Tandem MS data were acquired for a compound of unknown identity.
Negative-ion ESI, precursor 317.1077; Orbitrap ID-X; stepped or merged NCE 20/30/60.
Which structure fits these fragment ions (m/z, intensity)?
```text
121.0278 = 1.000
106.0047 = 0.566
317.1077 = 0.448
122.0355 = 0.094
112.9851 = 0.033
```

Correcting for [M-H]-, the parent compound comes out at 317.1077 + 1.0073 = 318.1150 Da.
Taking C15H18N4O2S from the 29 candidates at 5 ppm (-0.2 ppm error, RDBE 9).
My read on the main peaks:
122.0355 C5H4N3O-, loss of C10H13NOS
121.0278 C5H3N3O-, loss of C10H14NOS
106.0047 C4N3O-, loss of C11H17NOS
Note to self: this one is N#Cc1nc(C)oc1NCC(c1cccs1)N1CCOCC1, C15H18N4O2S.
